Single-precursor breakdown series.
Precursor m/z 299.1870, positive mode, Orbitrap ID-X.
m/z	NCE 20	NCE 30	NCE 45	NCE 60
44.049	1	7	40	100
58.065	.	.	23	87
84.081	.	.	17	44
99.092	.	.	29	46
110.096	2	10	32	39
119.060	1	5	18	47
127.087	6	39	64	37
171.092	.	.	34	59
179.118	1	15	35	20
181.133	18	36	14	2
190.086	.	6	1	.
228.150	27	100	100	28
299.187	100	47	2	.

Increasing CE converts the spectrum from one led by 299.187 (C17H23N4O+) to one led by 44.049 (C2H6N+).
Question: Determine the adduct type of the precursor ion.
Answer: [M+H]+
Question: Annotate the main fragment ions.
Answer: 228.150 C14H18N3+, 181.133 C10H17N2O+, 179.118 C10H15N2O+, 171.092 C11H11N2+, 127.087 C6H11N2O+, 119.060 C7H7N2+, 110.096 C7H12N+, 99.092 C5H11N2+
Question: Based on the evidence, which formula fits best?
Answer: C17H22N4O
Question: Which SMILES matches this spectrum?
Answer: CN1CCC(N2CCC(c3c[nH]c4ncccc34)CC2)C1=O
